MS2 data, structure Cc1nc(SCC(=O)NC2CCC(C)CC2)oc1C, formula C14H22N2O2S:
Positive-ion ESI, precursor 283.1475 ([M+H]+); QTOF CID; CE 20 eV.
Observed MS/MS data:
peakList <- data.frame(mass = c(97.1012, 142.0326, 169.0436, 170.0276, 172.0245, 187.0539, 283.1476),
  intensity = c(0.04, 0.07, 0.07, 1.00, 0.05, 0.08, 0.43))
